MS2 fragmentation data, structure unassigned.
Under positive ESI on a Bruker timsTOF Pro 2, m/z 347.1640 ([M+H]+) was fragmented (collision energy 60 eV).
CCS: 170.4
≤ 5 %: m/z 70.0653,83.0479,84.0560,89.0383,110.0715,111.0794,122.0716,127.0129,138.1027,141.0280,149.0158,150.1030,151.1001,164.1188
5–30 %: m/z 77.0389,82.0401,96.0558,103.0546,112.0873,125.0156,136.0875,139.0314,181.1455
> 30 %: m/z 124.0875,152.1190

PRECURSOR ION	C18H24ClN4O+
FRAGMENTS	152.1190 C8H14N3+; 124.0875 C6H10N3+; 103.0546 C8H7+
FORMULA	C18H23ClN4O
GROUPS	amide; benzene ring; piperidine; aryl chloride
SMILES	CCn1cnnc1C1CCCN(C(=O)CCc2cccc(Cl)c2)C1
